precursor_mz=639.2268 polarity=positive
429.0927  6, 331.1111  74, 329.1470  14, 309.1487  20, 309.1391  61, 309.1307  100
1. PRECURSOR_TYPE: [2M+Na]+
2. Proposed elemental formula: C15H20N2O3S
3. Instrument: Bruker timsTOF Pro 2
4. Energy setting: 20 eV
5. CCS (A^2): 231.5
